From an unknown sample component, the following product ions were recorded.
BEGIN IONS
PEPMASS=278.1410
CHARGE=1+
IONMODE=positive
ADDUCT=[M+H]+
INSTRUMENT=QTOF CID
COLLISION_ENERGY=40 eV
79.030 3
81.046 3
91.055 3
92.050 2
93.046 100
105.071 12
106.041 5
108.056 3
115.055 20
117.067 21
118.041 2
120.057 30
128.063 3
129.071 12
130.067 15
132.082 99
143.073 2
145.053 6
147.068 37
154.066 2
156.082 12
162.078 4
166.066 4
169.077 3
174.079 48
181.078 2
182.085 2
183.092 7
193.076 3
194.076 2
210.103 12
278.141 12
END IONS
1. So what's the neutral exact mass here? 277.1327
2. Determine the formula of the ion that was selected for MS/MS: C16H16N5+
3. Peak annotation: 174.079 C8H8N5+; 147.068 C7H7N4+; 132.082 C9H10N+; 120.057 C6H6N3+; 115.055 C9H7+
4. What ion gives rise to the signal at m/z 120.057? C6H6N3+
5. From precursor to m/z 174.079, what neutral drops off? C8H8
6. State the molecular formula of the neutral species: C16H15N5
7. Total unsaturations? 12
8. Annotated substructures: benzene ring; pyrazole
9. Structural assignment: c1ccc2c(c1)CCN(c1cncc(-n3cccn3)n1)C2
